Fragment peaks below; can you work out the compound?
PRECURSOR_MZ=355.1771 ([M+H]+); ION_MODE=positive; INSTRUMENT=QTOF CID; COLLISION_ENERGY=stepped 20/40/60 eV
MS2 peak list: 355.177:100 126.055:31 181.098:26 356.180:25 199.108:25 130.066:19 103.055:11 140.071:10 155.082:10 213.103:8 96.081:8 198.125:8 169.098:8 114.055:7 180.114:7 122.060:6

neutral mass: 354.1692
precursor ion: C19H23N4O3+
fragments: 181.098 C9H13N2O2+, 140.071 C7H10NO2+, 130.066 C9H8N+, 126.055 C6H8NO2+, 103.055 C8H7+
formula: C19H22N4O3
rdbe: 11
groups: amide, lactam, nitrile, benzene ring
smiles: CNC(=O)C1CC(=O)N(C2CN(C(=O)Cc3ccccc3CC#N)C2)C1
